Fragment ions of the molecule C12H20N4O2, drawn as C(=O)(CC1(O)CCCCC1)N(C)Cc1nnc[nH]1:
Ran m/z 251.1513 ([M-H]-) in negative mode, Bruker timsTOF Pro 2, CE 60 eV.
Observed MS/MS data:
+++ (above 30% of base peak): 111.0665 [C4H7N4-],81.0323,72.0448 [C3H6NO-]. ++ (5-30%): 109.0503 [C4H5N4-],82.0397 [C3H4N3-]. + (below 5%): 93.0202 [C3HN4-],68.0232.
CCS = 179.8
